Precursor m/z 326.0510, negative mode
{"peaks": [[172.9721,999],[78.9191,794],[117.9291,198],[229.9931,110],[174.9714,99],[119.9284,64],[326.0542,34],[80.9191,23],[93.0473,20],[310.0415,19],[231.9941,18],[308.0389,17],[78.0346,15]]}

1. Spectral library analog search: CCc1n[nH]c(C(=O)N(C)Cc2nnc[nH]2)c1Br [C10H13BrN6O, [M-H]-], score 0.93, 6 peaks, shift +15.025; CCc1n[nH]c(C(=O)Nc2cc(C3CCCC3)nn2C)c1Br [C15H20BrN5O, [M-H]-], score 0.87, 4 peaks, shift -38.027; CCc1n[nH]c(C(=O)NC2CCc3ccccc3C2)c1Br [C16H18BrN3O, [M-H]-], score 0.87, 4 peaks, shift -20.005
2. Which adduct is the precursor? [M-H]-
3. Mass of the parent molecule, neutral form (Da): 327.0582
4. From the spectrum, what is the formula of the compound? C13H18BrN3O2
5. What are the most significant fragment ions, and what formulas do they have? 229.9931 C7H9BrN3O-; 172.9721 C5H6BrN2-; 78.9191 Br-
6. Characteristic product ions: 78.9191 = bromide
7. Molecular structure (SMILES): Brc1c(CC)n[nH]c1C(=O)N1CCC(O)(C2CC2)C1
8. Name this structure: 1-(4-bromo-3-ethyl-1H-pyrazole-5-carbonyl)-3-cyclopropylpyrrolidin-3-ol
9. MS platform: Bruker timsTOF Pro 2
10. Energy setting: 40 eV
11. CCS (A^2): 168.3
